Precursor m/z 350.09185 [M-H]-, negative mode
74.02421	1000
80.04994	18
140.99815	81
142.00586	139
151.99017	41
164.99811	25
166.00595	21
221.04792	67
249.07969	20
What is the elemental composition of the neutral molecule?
C16H18ClN3O4
Which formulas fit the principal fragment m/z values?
221.04792 C11H10ClN2O-; 151.99017 C7H3ClNO-; 74.02421 C2H4NO2-
Structural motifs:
carboxylic acid, amide, tertiary amine, benzene ring, piperidine, aryl chloride
Deduced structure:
C1(c2nc3cc(Cl)ccc3o2)CCN(CC(=O)NCC(=O)O)CC1
Instrument:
Orbitrap ID-X
CE:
NCE 60%
